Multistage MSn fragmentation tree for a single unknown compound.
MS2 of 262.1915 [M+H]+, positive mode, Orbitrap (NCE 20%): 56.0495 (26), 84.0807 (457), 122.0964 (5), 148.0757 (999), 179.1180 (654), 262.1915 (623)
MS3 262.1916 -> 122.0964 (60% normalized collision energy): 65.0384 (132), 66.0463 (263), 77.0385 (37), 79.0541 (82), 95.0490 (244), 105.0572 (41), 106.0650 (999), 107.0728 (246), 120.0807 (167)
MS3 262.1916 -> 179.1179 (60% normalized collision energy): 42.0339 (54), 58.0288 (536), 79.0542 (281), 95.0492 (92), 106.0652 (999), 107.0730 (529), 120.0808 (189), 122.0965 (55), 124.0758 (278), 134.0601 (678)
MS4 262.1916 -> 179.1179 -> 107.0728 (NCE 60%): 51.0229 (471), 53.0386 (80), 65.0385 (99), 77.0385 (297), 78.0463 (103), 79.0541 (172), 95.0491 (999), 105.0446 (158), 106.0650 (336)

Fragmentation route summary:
C15H24N3O+ -(C7H12N2O)-> C8H12N+
C15H24N3O+ -(C5H9N)-> C10H15N2O+ -(C3H6NO)-> C7H9N+
formula: C15H23N3O
smiles: CN(C)c1cccc(C(=O)N(C)C2CCNCC2)c1
